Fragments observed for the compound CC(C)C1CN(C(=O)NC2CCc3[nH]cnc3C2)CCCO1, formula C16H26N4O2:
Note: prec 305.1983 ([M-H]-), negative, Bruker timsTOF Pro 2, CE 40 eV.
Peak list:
strong (>30%): 112.1126 [C7H14N-]
medium (5-30%): 162.0672 [C8H8N3O-] 81.0454 [C4H5N2-]
weak (<5%): 93.0451 [C5H5N2-] 84.0807 [C5H10N-]
Collision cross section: 172.7
